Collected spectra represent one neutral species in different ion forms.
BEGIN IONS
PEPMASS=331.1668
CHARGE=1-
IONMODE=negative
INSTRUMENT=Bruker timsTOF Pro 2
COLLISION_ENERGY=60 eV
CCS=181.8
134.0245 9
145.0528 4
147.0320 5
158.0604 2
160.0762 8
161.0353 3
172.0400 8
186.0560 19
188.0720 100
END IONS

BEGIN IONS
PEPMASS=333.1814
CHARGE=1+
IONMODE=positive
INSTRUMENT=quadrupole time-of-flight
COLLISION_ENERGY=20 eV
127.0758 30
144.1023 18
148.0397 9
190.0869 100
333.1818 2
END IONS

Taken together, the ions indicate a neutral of 332.1741 from 331.1668 as [M-H]-; 332.1741 from 333.1814 as [M+H]+.
Which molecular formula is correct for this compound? C18H24N2O4
For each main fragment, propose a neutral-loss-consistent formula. from the [M-H]- precursor, 188.0720 C11H10NO2-, 186.0560 C11H8NO2-, 172.0400 C10H6NO2-, 160.0762 C10H10NO-, 134.0245 C7H4NO2-
Can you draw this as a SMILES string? o1c(=O)[nH]c2ccc(C(NC(=O)CCC3CCCO3)C(C)C)cc12
Which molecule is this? N-[2-methyl-1-(2-oxo-2,3-dihydro-1,3-benzoxazol-6-yl)propyl]-3-(oxolan-2-yl)propanamide
